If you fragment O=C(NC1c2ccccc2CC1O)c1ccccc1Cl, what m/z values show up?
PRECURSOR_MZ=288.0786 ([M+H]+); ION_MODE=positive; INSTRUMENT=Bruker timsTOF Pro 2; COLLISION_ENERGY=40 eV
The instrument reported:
156.0219 0.87 C7H7ClNO+ | 138.9946 0.77 C7H4ClO+ | 135.0692 0.09 C8H9NO+ | 133.0650 1.00 C9H9O+ | 121.0652 0.05 C8H9O+ | 115.0544 0.09 C9H7+ | 110.9988 0.13 C6H4Cl+ | 105.0707 0.56 C8H9+ | 103.0542 0.18 C8H7+ | 91.0538 0.21 C7H7+ | 81.0333 0.03.
CCS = 160.9
